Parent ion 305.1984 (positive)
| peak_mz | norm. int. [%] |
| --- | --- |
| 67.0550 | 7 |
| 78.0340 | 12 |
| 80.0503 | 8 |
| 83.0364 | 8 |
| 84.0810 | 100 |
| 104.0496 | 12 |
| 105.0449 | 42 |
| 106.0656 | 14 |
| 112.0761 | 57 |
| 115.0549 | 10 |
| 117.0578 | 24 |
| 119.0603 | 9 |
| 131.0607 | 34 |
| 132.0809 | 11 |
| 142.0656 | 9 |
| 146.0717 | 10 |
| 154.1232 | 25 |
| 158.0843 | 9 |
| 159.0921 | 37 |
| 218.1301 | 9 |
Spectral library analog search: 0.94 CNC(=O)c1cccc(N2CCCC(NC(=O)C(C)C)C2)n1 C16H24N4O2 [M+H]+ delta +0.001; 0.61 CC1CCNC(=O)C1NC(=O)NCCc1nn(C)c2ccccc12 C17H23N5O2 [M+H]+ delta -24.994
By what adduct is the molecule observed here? [M+H]+
What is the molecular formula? C16H24N4O2
Annotate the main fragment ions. 112.0761 C6H10NO+, 105.0449 C6H5N2+, 84.0810 C5H10N+
Which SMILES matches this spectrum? N(C)C(=O)c1cccc(N2CCCC(NC(=O)CCC)C2)n1
Instrument: Bruker timsTOF Pro 2
Energy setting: 60 eV
Collision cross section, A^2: 173.6
